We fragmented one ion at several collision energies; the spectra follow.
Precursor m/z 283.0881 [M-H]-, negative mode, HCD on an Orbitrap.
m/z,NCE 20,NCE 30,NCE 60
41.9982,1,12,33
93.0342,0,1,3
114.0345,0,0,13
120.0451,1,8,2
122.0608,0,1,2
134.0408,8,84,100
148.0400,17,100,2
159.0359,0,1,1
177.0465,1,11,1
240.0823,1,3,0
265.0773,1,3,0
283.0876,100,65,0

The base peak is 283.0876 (C16H12FN2O2-) when the collision energy is low and 134.0408 (C8H5FN-) when it is high.
Fragments: 177.0465 C9H6FN2O-, 148.0400 C8H6NO2-, 134.0408 C8H5FN-, 114.0345 C8H4N-, 41.9982 CNO-
Formula: C16H13FN2O2
Smiles: O=C(NCc1cccc(O)c1)c1cc2cc(F)ccc2[nH]1
